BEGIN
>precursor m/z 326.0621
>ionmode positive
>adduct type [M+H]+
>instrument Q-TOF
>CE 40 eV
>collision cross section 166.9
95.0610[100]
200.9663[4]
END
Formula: C12H16BrN5O
Fragments: 200.9663 C6H6BrN2O+; 95.0610 C5H7N2+
Smiles: CCc1n[nH]c(C(=O)N(C)Cc2nccn2C)c1Br
